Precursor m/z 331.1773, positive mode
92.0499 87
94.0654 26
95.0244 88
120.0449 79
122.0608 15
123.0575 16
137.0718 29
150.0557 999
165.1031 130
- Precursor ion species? [M+H]+
- Monoisotopic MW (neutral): 330.1692
- Candidate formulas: C17H22N4O3 (+2.5 ppm), C17H22F4N2 (-5.7 ppm), C11H27ClN4O5 (+9.2 ppm), C14H23F5N2O (-9.2 ppm); 39 CHNOPSFCl formulas within 10 ppm
- Neutral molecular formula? C17H22N4O3
- Major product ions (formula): 165.1031 C9H13N2O+, 150.0557 C8H8NO2+, 95.0244 C4H3N2O+
- Identify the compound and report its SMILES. CCn1nccc1C1OCCC1NC(=O)c1ccc(C)nc1OC
- Instrument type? Bruker timsTOF Pro 2
- Collision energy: 40 eV
- Collision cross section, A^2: 181.8
